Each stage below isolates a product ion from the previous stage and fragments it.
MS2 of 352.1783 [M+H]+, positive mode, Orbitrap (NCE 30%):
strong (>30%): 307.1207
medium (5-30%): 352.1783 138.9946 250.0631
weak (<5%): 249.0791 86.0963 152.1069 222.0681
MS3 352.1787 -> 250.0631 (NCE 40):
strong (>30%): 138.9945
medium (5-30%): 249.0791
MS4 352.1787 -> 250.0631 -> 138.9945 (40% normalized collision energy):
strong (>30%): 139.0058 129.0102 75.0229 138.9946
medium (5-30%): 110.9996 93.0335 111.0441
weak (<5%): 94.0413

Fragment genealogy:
C18H27ClN3O2+ -(C5H14N2)-> C13H13ClNO2+ -(C6H9NO)-> C7H4ClO+
FORMULA	C18H26ClN3O2
SMILES	CN(C)CCCNC(=O)C1CCN(C(=O)c2ccccc2Cl)CC1
